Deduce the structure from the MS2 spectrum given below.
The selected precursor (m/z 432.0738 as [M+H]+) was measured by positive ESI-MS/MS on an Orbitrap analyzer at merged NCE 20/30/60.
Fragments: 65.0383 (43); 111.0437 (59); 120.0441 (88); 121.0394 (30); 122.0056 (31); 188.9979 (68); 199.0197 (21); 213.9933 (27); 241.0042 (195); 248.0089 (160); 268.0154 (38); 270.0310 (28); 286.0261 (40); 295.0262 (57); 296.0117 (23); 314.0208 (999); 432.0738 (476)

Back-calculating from [M+H]+, 432.0738 - 1.0073 yields a neutral mass of 431.0665 Da.
Of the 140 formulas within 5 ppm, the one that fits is C19H12F3N5O2S (+0.3 ppm, RDBE 15).
Explaining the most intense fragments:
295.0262 C12H6F3N4S+, loss of C7H7NO2
268.0154 C11H5F3N3S+, loss of C8H8N2O2
248.0089 C11H4F2N3S+, loss of C8H9FN2O2
120.0441 C7H6NO+, loss of C12H7F3N4OS
65.0383 C5H5+, loss of C14H8F3N5O2S
Likely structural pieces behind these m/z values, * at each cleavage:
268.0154 *c1cc2nc(-c3cccs3)cc(C(F)(F)F)n2n1
120.0441 *N=Cc1cccc(O)c1
Candidate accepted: O=C(NN=Cc1cccc(O)c1)c1cc2nc(-c3cccs3)cc(C(F)(F)F)n2n1, C19H12F3N5O2S.
